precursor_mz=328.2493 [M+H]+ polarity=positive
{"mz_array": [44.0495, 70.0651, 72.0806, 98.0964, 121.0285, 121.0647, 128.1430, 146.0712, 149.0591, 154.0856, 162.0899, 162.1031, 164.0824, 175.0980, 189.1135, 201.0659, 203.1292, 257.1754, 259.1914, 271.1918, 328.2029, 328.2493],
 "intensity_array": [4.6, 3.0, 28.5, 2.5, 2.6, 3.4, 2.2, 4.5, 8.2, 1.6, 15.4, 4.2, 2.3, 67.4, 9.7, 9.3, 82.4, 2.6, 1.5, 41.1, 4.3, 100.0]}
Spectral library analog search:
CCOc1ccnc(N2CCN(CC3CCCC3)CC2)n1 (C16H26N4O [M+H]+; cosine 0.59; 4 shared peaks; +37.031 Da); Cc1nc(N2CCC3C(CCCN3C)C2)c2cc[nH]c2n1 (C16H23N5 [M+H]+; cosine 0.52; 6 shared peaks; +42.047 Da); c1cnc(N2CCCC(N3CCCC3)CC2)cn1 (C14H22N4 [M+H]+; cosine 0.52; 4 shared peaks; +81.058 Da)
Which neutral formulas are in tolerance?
C19H29N5 (-0.8 ppm), C18H33NO4 (+3.3 ppm), C16H30FN5O (-4.3 ppm)
Give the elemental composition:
C19H29N5
Q: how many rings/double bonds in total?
8
Suggested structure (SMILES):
Cc1c(C)n(C2CCCC2)c2ncnc(N3CCCN(C)CC3)c12
MS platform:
Orbitrap ID-X
Collision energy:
merged NCE 20/45/60
